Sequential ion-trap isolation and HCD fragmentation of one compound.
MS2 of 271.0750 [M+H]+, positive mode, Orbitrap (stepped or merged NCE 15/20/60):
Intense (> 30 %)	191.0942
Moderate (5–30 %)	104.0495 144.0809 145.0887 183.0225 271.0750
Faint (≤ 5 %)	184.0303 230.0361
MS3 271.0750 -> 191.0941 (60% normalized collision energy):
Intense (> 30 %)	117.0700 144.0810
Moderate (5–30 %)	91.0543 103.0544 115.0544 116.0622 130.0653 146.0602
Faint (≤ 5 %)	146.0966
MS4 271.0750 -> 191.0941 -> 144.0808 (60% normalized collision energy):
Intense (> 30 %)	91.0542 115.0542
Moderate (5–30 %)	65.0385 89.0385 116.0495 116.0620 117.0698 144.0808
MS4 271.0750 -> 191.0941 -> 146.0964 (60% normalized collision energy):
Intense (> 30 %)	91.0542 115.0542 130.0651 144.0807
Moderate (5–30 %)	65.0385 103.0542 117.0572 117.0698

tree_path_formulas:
C11H15N2O4S+ -(H2NO2S)-> C11H13NO2+ -(CH3O2)-> C10H10N+
C11H15N2O4S+ -(H2NO2S)-> C11H13NO2+ -(CHO2)-> C10H12N+
1. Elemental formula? C11H14N2O4S
2. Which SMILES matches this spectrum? CN(CC=C)c1ccc(S(N)(=O)=O)cc1C(=O)O
